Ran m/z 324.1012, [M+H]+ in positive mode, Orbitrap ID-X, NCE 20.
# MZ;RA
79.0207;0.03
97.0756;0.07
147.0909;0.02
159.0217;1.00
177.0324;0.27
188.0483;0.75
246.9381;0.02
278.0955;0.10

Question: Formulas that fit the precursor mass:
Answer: C14H17N3O4S (-0.2 ppm), C12H11F2N7O2 (-0.9 ppm), C9H17F4N3O3S (+3.9 ppm); 32 CHNOPSFCl formulas within 5 ppm
Question: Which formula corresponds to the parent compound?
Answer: C14H17N3O4S
Question: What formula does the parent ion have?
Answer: C14H18N3O4S+
Question: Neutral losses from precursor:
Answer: CH2O2 (formic acid (or H2O + CO)) to 278.0955
Question: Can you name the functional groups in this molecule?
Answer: carboxylic acid; sulfonamide; benzene ring; pyrazole
Question: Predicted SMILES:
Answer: Cc1c(S(=O)(=O)NCC(C(=O)O)c2ccccc2)cnn1C
